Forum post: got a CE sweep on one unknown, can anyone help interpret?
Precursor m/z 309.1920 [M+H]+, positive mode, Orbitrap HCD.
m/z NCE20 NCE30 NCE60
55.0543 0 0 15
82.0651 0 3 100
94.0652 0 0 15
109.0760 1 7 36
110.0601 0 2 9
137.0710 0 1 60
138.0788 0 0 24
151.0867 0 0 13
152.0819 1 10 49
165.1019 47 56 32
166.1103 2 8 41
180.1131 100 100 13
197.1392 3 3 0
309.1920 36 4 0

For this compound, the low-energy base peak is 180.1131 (C9H14N3O+) and the high-energy base peak is 82.0651 (C5H8N+).
1. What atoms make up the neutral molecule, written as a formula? C15H24N4O3
2. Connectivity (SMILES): CCNC(=O)N1CCCCC1c1nnc(C2CCOCC2)o1
